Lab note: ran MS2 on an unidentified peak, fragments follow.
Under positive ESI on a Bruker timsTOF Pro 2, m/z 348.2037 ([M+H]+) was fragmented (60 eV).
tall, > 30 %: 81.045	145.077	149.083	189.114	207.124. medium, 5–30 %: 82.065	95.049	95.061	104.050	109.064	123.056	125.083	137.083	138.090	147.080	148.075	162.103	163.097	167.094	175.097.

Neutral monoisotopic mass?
347.1957
Precursor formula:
C17H26N5O3+
Annotate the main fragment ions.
207.124 C10H15N4O+, 189.114 C10H13N4+, 149.083 C7H9N4+, 145.077 C9H9N2+, 81.045 C4H5N2+
Any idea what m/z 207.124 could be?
C10H15N4O+
To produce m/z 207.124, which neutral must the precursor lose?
C7H11NO2
Neutral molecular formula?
C17H25N5O3
DBE:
8
Groups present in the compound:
amide; alcohol; aniline nitrogen; pyrrolidine; pyrimidine
Structure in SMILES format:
CNc1cc(N2CC(O)CC2CNC(=O)CC2=CCOCC2)ncn1
